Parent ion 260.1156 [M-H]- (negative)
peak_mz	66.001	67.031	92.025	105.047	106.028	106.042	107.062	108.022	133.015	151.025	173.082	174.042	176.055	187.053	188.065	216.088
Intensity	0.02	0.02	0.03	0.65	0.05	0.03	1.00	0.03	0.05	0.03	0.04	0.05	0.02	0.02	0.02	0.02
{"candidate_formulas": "C12H15N5O2 (+1.2 ppm), C7H16ClN9 (+4.4 ppm), C11H20ClN3O2 (-5.9 ppm), C6H17F2N5O4 (-7.6 ppm); 11 CHNOPSFCl formulas within 10 ppm", "formula": "C12H15N5O2", "smiles": "O=c1nc(N2CCOC3CCCC32)[nH]c2[nH]ncc12", "instrument": "Bruker timsTOF Pro 2", "collision_energy": "60 eV", "ccs": "163.3"}
